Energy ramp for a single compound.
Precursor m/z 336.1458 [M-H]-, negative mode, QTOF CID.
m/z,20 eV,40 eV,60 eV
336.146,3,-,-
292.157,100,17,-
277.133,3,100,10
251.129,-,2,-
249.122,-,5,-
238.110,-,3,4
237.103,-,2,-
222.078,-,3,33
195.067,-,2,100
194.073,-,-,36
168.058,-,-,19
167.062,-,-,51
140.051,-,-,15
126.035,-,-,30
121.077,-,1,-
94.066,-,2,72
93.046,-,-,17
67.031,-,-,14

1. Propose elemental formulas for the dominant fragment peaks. 292.157 C17H18N5-; 222.078 C12H8N5-; 168.058 C10H6N3-; 93.046 C5H5N2-; 67.031 C3H3N2-
2. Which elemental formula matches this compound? C18H19N5O2
3. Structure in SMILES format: Cc1nn(C)c2nc(C=Cc3ccnn3CC3CC3)cc(C(=O)O)c12
